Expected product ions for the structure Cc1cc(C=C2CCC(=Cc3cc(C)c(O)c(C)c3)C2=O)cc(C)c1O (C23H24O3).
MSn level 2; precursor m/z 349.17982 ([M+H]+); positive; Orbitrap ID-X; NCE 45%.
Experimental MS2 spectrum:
strong (>30%): 135.08037
medium (5-30%): 159.08044 [C11H11O+] 161.09628 [C11H13O+] 173.09613 [C12H13O+] 184.08839 [C13H12O+] 199.11211 [C14H15O+] 349.18124 [C23H25O3+]
weak (<5%): 133.10094 [C10H13+] 143.08563 [C11H11+] 146.07294 [C10H10O+] 171.08086 [C12H11O+] 181.10141 [C14H13+] 185.09651 [C13H13O+] 209.09633 [C15H13O+] 227.10728 [C15H15O2+]
